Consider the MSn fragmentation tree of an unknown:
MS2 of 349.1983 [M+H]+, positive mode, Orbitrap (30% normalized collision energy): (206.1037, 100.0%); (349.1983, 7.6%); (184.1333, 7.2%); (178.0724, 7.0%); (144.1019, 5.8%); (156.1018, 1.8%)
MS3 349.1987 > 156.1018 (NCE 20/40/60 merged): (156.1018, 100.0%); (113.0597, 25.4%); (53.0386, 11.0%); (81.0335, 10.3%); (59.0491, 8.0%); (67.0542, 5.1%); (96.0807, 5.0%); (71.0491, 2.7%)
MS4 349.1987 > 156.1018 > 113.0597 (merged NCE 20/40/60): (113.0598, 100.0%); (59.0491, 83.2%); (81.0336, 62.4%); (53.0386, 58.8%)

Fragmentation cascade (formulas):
C16H25N6O3+ -(C8H11N5O)-> C8H14NO2+ -(C2H5N)-> C6H9O2+
Formula	C16H24N6O3
Smiles	COC(=O)C1CCN(CCCNc2nc3c(cnn3C)c(=O)[nH]2)CC1
